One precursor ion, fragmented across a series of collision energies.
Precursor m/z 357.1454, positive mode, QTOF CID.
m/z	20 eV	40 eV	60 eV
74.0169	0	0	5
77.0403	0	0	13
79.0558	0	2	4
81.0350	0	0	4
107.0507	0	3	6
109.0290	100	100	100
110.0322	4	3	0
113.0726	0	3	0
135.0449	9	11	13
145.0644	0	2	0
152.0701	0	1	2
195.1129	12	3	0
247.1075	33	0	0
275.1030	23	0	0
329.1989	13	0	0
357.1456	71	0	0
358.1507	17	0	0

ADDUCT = [M+H]+
FRAGMENTS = 275.1030 C14H15N2O4+, 247.1075 C13H15N2O3+, 195.1129 C10H15N2O2+, 135.0449 C8H7O2+, 109.0290 C6H5O2+, 77.0403 C6H5+
FORMULA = C19H20N2O5
SMILES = Cc1ccc(C(=O)N2CCN(C(=O)C3COc4ccccc4O3)CC2)o1
